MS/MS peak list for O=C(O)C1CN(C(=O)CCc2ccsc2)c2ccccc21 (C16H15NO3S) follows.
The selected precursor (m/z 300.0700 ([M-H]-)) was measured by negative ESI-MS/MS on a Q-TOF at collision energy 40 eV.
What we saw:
M/Z,Relative intensity
96.0033,0.22
111.0266,1.00
118.0663,0.45
256.0809,0.08
Ion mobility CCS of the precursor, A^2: 197.0
